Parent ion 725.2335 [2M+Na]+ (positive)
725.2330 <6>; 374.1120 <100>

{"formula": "C19H17N3O4", "precursor_ion": "C38H34N6NaO8+", "instrument": "Bruker timsTOF Pro 2", "collision_energy": "20 eV", "ccs": "255.1"}
